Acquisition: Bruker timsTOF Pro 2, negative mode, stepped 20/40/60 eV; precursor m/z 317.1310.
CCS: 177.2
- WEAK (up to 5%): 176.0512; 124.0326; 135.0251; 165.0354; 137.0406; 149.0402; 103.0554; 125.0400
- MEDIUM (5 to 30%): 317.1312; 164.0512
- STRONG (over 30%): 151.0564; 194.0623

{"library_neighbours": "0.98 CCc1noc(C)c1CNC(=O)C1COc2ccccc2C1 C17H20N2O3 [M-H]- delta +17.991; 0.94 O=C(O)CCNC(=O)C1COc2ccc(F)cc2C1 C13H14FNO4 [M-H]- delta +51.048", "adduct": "[M-H]-", "formula": "C17H19FN2O3", "groups": "amide, benzene ring, aryl fluoride", "smiles": "CCc1noc(C)c1CNC(=O)C1COc2ccc(F)cc2C1"}
